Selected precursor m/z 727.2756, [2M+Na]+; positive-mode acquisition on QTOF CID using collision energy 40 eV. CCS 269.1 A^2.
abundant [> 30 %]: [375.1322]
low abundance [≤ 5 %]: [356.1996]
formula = C20H20N2O4
